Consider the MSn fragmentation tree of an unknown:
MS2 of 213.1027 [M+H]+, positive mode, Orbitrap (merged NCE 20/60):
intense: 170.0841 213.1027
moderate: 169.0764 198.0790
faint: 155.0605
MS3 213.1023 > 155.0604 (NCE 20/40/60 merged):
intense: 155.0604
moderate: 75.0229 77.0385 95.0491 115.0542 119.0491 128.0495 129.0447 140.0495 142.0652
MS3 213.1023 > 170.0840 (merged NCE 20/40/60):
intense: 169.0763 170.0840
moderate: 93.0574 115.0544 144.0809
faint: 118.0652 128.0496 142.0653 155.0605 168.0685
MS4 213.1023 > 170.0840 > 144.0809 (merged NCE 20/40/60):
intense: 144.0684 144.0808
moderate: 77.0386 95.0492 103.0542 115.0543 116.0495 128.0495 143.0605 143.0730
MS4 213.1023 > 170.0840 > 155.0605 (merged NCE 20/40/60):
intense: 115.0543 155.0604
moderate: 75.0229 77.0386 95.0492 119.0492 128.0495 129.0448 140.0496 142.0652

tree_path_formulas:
C13H13N2O+ -(C3H6O)-> C10H7N2+
C13H13N2O+ -(C2H3O)-> C11H10N2+ -(CN)-> C10H10N+
C13H13N2O+ -(C2H3O)-> C11H10N2+ -(CH3)-> C10H7N2+
Molecular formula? C13H12N2O. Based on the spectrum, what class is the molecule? Alkaloids and derivatives > Harmala alkaloids. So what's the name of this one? Harmine. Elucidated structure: COc1ccc2c(c1)[nH]c1c(C)nccc12. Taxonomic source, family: Nitrariaceae.
